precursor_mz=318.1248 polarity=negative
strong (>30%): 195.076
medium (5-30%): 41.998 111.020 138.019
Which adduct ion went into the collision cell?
[M-H]-
Uncharged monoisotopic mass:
319.1332
Formula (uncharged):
C16H18FN3O3
What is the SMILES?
O=C(NCC(=O)N1CCC1)C1CC(=O)N(c2ccc(F)cc2)C1
Which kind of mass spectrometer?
Orbitrap ID-X
Collision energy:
merged NCE 15/20/60
